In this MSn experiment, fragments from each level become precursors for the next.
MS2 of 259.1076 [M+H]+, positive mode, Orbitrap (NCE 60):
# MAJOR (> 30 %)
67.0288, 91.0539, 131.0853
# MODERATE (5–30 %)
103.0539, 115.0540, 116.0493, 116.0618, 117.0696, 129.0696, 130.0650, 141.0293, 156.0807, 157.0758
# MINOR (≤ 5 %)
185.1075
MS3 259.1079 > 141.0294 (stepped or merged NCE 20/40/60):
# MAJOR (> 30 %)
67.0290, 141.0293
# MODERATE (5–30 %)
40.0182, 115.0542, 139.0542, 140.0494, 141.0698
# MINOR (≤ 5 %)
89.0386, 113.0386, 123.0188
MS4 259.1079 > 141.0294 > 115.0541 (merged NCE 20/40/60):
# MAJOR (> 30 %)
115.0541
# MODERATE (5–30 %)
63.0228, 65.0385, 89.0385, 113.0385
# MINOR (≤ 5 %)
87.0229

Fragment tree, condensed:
C14H15N2O3+ -(C9H10)-> C5H5N2O3+
Question: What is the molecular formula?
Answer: C14H14N2O3
Question: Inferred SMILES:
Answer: O=C(O)c1coc(N2CCC(c3ccccc3)C2)n1
